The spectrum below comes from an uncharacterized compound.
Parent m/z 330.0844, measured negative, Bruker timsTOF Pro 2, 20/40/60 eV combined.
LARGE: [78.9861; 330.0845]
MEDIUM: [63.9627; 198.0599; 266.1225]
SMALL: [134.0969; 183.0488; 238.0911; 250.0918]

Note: [M-H]- assumed; M = 330.0844 + 1.0073 = 331.0917 Da.
Tolerance 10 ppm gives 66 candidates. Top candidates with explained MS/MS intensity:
C12H15F2N5O2S +0.7 ppm, 100%
C14H21NO4S2 +1.4 ppm, 100%
C8H22N5O3PS2 +4.6 ppm, 100%
C11H19F2NO6S +4.7 ppm, 100%
Tied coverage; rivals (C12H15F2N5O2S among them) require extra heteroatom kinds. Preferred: C14H21NO4S2, +1.4 ppm, RDBE 5.
Main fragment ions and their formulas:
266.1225 C14H20NO2S-, loss of sulfur dioxide (O2S)
250.0918 C13H16NO2S-, loss of CH4O2S
198.0599 C9H12NO2S-, loss of C5H8O2S
78.9861 CH3O2S-, loss of C13H17NO2S
63.9627 O2S-, loss of C14H20NO2S
Interpreted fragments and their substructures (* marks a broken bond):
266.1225 *CCC(C)(C*)NS(=O)(=O)c1ccc(CCC)cc1
198.0599 *NS(=O)(=O)c1ccc(CCC)cc1
The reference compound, O=S(=O)(NC1(C)CCS(=O)(=O)C1)c1ccc(CCC)cc1, has the formula C14H21NO4S2.
